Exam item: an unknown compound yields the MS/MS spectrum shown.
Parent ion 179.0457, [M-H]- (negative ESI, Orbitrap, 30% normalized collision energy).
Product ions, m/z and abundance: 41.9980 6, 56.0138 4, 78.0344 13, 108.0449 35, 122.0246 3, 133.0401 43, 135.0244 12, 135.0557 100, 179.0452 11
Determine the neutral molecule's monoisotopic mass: 180.0535. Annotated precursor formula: C8H7N2O3-. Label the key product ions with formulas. 135.0557 C7H7N2O-; 133.0401 C7H5N2O-; 108.0449 C6H6NO-. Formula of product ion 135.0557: C7H7N2O-. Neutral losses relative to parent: CO2 (carbon dioxide) to 135.0557; CH2O2 (formic acid (or H2O + CO)) to 133.0401. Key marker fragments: 41.9980 = cyanate. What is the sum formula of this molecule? C8H8N2O3. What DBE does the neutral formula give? 6. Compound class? Carboxylic acids and derivatives / Amino acids, peptides, and analogues. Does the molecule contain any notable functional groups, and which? carboxylic acid; amide; pyridine. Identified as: Nicotinuric acid. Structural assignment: O=C(O)CNC(=O)c1cccnc1.
